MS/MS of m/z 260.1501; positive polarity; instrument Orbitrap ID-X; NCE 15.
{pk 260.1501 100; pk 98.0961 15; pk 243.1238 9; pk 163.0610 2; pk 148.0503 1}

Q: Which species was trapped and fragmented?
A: [M+H]+
Q: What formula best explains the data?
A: C13H17N5O
Q: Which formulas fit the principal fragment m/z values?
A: 243.1238 C13H15N4O+; 98.0961 C6H12N+
Q: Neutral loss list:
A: H3N (ammonia) to 243.1238
Q: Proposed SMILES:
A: CC1NCCCC1NC(=O)c1cnc2nccn2c1
Q: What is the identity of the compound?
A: rac-N-[(2R,3R)-2-methylpiperidin-3-yl]imidazo[1,2-a]pyrimidine-6-carboxamide
